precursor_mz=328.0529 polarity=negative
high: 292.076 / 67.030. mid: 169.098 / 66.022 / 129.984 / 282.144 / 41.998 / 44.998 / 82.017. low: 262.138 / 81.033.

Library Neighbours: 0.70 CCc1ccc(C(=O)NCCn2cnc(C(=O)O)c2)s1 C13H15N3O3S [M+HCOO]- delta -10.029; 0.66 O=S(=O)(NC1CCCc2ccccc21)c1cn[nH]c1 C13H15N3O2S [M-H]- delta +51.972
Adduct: [M+Cl]-
Formula: C13H15N3O3S
Neutral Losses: ClH (hydrogen chloride) to 292.076
Smiles: COc1cccc2c1CCC2NS(=O)(=O)c1cn[nH]c1
Instrument: Orbitrap ID-X, MSn scans merged into one pseudo-MS2
Collision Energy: stepped or merged NCE 15/20/40/60
